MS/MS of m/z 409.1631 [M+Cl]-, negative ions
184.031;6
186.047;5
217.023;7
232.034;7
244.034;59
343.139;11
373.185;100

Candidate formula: C20H27FN4S
Fragmentation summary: 373.185 C20H26FN4S-; 343.139 C18H20FN4S-; 186.047 C10H5FN3-
Determine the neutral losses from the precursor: ClH (hydrogen chloride) to 373.185
Canonical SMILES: CCN(CC)CCCC(C)Nc1c(C#N)c(SC)nc2ccc(F)cc12
Instrument: Orbitrap ID-X
Collision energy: merged NCE 15/20/60
